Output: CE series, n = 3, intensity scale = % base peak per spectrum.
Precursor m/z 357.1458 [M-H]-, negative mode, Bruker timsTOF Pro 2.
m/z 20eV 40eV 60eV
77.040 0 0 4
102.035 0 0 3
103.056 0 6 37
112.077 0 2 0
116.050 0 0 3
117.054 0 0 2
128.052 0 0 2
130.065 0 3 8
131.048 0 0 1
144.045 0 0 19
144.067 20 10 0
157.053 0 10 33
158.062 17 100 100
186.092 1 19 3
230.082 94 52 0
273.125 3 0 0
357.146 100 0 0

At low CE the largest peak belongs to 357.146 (C19H21N2O5-); by high CE, 158.062 (C10H8NO-) is largest.
{"fragments": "186.092 C12H12NO-, 158.062 C10H8NO-, 157.053 C10H7NO-, 144.067 C6H10NO3-, 144.045 C9H6NO-", "formula": "C19H22N2O5", "smiles": "O=C(O)CC1CN(C(=O)CCCc2ncc(-c3ccccc3)o2)CCO1", "name": "2-{4-[4-(5-phenyl-1,3-oxazol-2-yl)butanoyl]morpholin-2-yl}acetic acid"}
